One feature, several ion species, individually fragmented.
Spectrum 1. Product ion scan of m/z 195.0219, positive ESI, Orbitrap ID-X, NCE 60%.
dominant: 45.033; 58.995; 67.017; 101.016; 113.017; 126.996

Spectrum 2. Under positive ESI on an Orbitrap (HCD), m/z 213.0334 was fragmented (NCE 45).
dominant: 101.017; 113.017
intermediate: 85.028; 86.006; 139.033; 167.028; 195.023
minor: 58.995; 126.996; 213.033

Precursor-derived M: 212.0252 from 195.0219 as [M+H-H2O]+; 212.0261 from 213.0334 as [M+H]+.
1. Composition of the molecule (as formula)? C8H8N2O3S
2. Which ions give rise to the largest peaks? from the [M+H]+ precursor, 167.028 C7H7N2OS+, 139.033 C6H7N2S+, 113.017 C4H5N2S+, 101.017 C3H5N2S+, 85.028 C4H5O2+
3. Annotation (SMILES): O=C(O)C1CC(=O)N(c2nccs2)C1
4. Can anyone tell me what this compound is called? 5-oxo-1-(1,3-thiazol-2-yl)pyrrolidine-3-carboxylic Acid
